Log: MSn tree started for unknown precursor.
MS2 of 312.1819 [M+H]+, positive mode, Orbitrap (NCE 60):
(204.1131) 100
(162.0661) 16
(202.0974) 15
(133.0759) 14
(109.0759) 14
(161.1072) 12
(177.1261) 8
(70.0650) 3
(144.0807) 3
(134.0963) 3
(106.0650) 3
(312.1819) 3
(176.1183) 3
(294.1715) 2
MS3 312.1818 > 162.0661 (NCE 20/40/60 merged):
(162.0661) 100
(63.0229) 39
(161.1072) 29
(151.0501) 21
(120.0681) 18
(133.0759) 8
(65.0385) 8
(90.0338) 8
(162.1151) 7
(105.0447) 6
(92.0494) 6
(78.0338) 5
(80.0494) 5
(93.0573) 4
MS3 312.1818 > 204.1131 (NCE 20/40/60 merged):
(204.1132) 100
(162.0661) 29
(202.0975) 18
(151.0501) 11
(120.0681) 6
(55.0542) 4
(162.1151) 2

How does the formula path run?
C17H22N5O+ -(C9H14N2)-> C8H8N3O+
C17H22N5O+ -(C6H8N2)-> C11H14N3O+
Q: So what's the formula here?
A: C17H21N5O
Q: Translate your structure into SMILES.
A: CCc1cc(C(=O)NCc2ccnc(N3CCCC3)c2)ncn1
